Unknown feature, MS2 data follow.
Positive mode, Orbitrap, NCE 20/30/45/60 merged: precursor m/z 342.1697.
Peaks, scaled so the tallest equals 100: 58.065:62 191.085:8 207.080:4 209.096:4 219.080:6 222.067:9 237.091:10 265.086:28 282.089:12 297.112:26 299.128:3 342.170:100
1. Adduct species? [M]+
2. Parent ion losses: C2H7N (dimethylamine or ethylamine) to 297.112
3. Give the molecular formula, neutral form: C20H24NO4+
4. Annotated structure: COc1ccc2c(c1O)-c1c(O)c(OC)cc3c1C(C2)[N+](C)(C)CC3
5. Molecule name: Magnoflorine
6. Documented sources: Thalictrum minus, Phellodendron amurense, Zanthoxylum nitidum, among others
